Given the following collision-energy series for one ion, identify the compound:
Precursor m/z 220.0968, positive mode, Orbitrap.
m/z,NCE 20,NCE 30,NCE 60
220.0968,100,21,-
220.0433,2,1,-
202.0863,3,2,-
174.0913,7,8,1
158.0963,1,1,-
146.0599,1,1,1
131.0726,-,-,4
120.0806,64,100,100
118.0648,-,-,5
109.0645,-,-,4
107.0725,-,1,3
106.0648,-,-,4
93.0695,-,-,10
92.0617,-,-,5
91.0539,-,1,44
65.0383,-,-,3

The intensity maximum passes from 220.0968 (C12H14NO3+) at low energy to 120.0806 (C8H10N+) at high energy.
{"adduct": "[M+H]+", "fragments": "120.0806 C8H10N+; 91.0539 C7H7+", "formula": "C12H13NO3", "smiles": "C(=O)(O)C1CC(=O)N(c2ccccc2C)C1"}
